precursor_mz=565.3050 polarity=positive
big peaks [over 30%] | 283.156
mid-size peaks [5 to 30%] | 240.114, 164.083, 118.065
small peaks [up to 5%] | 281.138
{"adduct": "[2M+H]+", "formula": "C16H18N4O", "fragments": "283.156 C16H19N4O+, 281.138 C16H17N4O+, 240.114 C14H14N3O+, 164.083 C8H10N3O+, 118.065 C8H8N+", "smiles": "O=C(c1n[nH]c2c1CN(C)CC2)N1Cc2ccccc2C1", "instrument": "Bruker timsTOF Pro 2", "collision_energy": "stepped 20/40/60 eV", "ccs": "243.0"}
